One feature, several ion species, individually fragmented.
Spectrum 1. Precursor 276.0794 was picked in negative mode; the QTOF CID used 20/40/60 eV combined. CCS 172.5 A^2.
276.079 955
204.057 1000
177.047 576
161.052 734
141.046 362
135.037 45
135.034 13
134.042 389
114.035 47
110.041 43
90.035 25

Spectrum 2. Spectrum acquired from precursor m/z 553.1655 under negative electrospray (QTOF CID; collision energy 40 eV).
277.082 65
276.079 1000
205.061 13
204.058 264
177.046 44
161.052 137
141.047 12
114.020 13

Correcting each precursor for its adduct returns 277.0867 from 276.0794 as [M-H]-; 277.0864 from 553.1655 as [2M-H]-.
1. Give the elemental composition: C13H12FN3O3
2. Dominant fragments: from the [2M-H]- precursor, 276.079 C13H11FN3O3-; 204.058 C10H7FN3O-; 161.052 C9H6FN2-
3. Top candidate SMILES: O=C(O)CCNC(=O)c1cnn(-c2ccccc2F)c1
